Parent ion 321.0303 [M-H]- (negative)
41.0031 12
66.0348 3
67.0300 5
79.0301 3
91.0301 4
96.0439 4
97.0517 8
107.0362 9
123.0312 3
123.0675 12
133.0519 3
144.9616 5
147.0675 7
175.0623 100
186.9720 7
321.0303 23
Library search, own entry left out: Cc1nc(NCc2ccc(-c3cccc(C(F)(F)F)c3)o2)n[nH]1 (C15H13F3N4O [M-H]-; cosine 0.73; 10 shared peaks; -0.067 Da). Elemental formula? C14H12Cl2N4O. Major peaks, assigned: 175.0623 C8H7N4O-, 147.0675 C7H7N4-, 144.9616 C6H3Cl2-, 97.0517 C3H5N4-, 96.0439 C3H4N4-, 67.0300 C3H3N2-. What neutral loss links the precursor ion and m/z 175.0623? C6H4Cl2. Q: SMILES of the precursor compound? Cc1nc(NCc2ccc(-c3cc(Cl)cc(Cl)c3)o2)n[nH]1. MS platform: Orbitrap ID-X, MSn scans merged into one pseudo-MS2. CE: stepped or merged NCE 20/30/40/60.
